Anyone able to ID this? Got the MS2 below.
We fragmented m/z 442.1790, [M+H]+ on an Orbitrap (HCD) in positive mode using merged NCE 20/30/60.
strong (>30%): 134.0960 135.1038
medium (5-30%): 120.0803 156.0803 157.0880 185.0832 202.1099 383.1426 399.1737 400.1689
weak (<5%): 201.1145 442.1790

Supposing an [M+H]+ ion, M works out to 442.1790 - 1.0073 = 441.1717 Da.
formula_candidates=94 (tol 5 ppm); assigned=C23H27N3O4S; error=-1.1 ppm; rdbe=12
Main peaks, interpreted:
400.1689 C21H26N3O3S+, loss of ketene (C2H2O)
383.1426 C21H23N2O3S+, loss of C2H5NO
202.1099 C12H14N2O+, loss of C11H14NO3S
157.0880 C11H11N+, loss of C12H17N2O4S
135.1038 C9H13N+, loss of C14H15N2O4S
134.0960 C9H12N+, loss of C14H16N2O4S
120.0803 C8H10N+, loss of C15H18N2O4S
Substructure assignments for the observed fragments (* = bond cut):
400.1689 *Nc1onc(CC)c1-c1ccc(C)c(S(=O)(=O)Nc2c(C)cc(C)cc2C)c1
383.1426 *c1onc(CC)c1-c1ccc(C)c(S(=O)(=O)Nc2c(C)cc(C)cc2C)c1
202.1099 *Nc1onc(CC)c1-c1ccc(C)c(*)c1
135.1038 *Nc1c(C)cc(C)cc1C
The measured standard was N-(3-ETHYL-4-{4-METHYL-3-[(2,4,6-TRIMETHYLPHENYL)SULFAMOYL]PHENYL}-1,2-OXAZOL-5-YL)ACETAMIDE (C23H27N3O4S), SMILES CCc1noc(NC(C)=O)c1-c1ccc(C)c(S(=O)(=O)Nc2c(C)cc(C)cc2C)c1.
